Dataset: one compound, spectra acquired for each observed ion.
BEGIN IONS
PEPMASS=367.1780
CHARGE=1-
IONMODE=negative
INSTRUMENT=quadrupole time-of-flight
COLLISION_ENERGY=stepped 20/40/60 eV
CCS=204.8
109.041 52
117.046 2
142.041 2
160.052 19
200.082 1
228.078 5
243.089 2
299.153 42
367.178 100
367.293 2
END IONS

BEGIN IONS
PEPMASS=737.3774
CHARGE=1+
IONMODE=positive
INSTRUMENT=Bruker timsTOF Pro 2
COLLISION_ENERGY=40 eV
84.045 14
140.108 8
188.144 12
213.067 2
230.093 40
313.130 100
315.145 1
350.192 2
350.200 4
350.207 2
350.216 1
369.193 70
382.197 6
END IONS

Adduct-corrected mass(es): 368.1853 from 367.1780 as [M-H]-, 368.1851 from 737.3774 as [2M+H]+.
Which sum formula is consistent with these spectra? C20H24N4O3. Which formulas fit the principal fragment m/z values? from the [2M+H]+ precursor, 369.193 C20H25N4O3+; 313.130 C16H17N4O3+; 230.093 C12H12N3O2+; 140.108 C8H14NO+; 84.045 C4H6NO+. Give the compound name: N-(1-tert-butyl-5-oxopyrrolidin-3-yl)-3-(5-cyclopropyl-1,2,4-oxadiazol-3-yl)benzamide. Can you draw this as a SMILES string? CC(C)(C)N1CC(NC(=O)c2cccc(-c3noc(C4CC4)n3)c2)CC1=O.
